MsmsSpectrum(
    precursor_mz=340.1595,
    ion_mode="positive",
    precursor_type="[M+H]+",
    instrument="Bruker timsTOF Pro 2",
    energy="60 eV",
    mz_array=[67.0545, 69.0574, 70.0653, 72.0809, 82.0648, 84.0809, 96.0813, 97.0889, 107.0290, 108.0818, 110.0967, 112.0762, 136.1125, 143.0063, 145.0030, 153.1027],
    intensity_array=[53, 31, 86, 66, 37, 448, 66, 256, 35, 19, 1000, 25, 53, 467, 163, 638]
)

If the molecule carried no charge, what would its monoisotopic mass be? 339.1514
What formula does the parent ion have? C17H24ClFN3O+
MS2 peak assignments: 153.1027 C8H13N2O+; 143.0063 C7H5ClF+; 110.0967 C7H12N+
Any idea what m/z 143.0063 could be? C7H5ClF+
What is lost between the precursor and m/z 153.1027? C9H11ClFN
Indicative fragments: 84.0809 = tetrahydropyridinium (piperidine type); 70.0653 = pyrrolinium (proline/pyrrolidine immonium)
Which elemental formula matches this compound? C17H23ClFN3O
How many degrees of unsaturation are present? 7
Which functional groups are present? tertiary amine, urea, benzene ring, piperidine, pyrrolidine, aryl fluoride, aryl chloride
Suggested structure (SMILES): O=C(NCc1ccc(Cl)cc1F)N1CCC(N2CCCC2)CC1
What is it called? N-[(4-chloro-2-fluorophenyl)methyl]-4-(pyrrolidin-1-yl)piperidine-1-carboxamide
